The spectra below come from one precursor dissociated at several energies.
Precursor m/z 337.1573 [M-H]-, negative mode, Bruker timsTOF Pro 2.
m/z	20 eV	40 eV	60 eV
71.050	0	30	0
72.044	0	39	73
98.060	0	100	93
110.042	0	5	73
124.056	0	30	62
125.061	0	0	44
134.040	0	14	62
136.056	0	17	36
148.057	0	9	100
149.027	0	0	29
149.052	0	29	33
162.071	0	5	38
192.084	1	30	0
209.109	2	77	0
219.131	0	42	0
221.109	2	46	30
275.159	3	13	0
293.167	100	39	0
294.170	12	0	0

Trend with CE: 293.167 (C16H22FN2O2-) dominant early, 148.057 (C9H7FN-) dominant late.
- Major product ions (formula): 293.167 C16H22FN2O2-; 275.159 C16H20FN2O-; 219.131 C13H16FN2-; 209.109 C11H14FN2O-; 192.084 C11H11FNO-; 162.071 C10H9FN-; 149.052 C8H6FN2-; 148.057 C9H7FN-
- Predicted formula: C17H23FN2O4
- Canonical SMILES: CC(C(=O)O)C(=O)NC(C)c1cc(F)ccc1N1CCC(O)CC1
